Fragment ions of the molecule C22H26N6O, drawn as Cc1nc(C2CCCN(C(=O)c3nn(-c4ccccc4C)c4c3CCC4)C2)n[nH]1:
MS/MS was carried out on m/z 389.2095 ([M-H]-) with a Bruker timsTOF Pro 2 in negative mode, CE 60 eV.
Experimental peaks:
**small peaks, ≤ 5 %** 134.075, 78.035
**mid-size peaks, 5–30 %** 168.081, 136.088, 195.097, 170.096, 116.051
**big peaks, > 30 %** 165.114, 108.057, 197.109, 96.058, 163.099
CCS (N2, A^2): 197.8
